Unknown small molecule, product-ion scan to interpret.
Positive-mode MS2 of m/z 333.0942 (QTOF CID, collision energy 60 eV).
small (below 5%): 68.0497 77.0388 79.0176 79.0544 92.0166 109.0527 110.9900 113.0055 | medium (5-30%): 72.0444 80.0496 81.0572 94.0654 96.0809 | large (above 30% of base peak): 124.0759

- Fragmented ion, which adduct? [M+H]+
- Molecular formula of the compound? C13H20N2O4S2
- Which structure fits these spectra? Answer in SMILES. CN(C)S(=O)(=O)c1ccc(CSC2CCCCNC2=O)o1
- Compound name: N,N-dimethyl-5-{[(2-oxoazepan-3-yl)sulfanyl]methyl}furan-2-sulfonamide
